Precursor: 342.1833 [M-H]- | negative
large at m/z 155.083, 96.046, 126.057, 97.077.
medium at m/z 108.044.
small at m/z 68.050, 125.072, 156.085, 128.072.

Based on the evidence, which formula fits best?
C19H25N3O3
Product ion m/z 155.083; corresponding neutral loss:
C12H13NO
Give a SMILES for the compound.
O=C1COC2(CCN(C(=O)NCC3CC(c4ccccc4)C3)CC2)N1
Identify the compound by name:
3-oxo-N-[(3-phenylcyclobutyl)methyl]-1-oxa-4,8-diazaspiro[4.5]decane-8-carboxamide
MS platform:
Bruker timsTOF Pro 2
Energy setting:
40 eV
CCS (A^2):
187.9
